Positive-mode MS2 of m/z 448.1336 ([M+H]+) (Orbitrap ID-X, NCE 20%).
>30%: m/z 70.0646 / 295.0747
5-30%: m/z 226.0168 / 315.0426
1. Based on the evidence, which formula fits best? C21H22FN3O5S
2. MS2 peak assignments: 295.0747 C13H15N2O4S+, 226.0168 C9H8NO4S+, 70.0646 C4H8N+
3. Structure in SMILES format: Cc1ccc(NC(=O)C2CCCN2S(=O)(=O)c2cc3c(cc2C)NC(=O)CO3)cc1F
